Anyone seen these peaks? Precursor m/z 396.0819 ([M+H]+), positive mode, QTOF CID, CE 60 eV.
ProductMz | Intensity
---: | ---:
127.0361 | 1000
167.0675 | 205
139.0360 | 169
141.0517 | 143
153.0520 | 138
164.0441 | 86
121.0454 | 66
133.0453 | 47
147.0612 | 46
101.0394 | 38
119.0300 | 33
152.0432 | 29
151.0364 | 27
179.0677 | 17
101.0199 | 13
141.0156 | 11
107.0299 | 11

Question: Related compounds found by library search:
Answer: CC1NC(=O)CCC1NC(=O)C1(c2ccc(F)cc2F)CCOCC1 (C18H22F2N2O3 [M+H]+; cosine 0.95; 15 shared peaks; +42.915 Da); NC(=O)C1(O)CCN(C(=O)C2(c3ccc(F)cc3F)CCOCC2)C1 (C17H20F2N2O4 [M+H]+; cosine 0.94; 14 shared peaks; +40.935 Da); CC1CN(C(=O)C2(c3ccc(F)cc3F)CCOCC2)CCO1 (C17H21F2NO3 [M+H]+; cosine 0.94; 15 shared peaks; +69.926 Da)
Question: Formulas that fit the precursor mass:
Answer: C19H16ClF2NO4 (+2.6 ppm), C18H14ClN7S (+6.7 ppm), C20H11F2N3O4 (+7.2 ppm); 185 CHNOPSFCl formulas within 10 ppm
Question: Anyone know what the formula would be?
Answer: C19H16ClF2NO4
Question: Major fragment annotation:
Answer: 167.0675 C10H9F2+, 153.0520 C9H7F2+, 141.0517 C8H7F2+, 139.0360 C8H5F2+, 127.0361 C7H5F2+
Question: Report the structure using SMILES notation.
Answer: O=C(Nc1cc2c(cc1Cl)OCO2)C1(c2ccc(F)cc2F)CCOCC1
